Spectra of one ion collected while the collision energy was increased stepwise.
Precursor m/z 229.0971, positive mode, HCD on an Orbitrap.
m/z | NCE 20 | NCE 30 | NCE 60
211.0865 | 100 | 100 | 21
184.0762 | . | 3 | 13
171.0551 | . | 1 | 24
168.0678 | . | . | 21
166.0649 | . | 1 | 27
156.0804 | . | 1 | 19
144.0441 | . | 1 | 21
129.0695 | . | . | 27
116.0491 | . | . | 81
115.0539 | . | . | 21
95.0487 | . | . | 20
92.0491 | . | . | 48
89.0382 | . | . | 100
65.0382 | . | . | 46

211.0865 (C13H11N2O+) dominates at low energy and 89.0382 (C7H5+) at high energy.
So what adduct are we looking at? [M+H]+. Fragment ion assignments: 211.0865 C13H11N2O+; 171.0551 C10H7N2O+; 168.0678 C11H8N2+; 166.0649 C12H8N+; 95.0487 C6H7O+; 92.0491 C6H6N+; 89.0382 C7H5+. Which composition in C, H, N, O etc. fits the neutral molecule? C13H12N2O2. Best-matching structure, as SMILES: O=C(O)c1ccccc1-n1ccc(C2CC2)n1.
